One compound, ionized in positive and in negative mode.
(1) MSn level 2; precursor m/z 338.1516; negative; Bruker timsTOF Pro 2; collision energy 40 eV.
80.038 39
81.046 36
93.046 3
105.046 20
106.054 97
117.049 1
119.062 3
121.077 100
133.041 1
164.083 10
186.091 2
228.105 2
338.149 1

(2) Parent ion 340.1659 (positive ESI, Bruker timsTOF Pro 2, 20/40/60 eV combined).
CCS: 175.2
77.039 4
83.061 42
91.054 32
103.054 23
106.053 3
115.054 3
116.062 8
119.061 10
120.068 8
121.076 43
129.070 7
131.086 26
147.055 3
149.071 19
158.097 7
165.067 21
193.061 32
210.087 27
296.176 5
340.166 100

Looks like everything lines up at 339.1589 from 338.1516 as [M-H]-; 339.1586 from 340.1659 as [M+H]+ neutral.
formula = C19H21N3O3
fragments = from the [M+H]+ precursor, 210.087 C9H12N3O3+; 193.061 C9H9N2O3+; 121.076 C7H9N2+; 91.054 C7H7+; 83.061 C4H7N2+
smiles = Cn1ccnc1C1C(C(=O)O)CC(=O)N1CC1(c2ccccc2)CC1
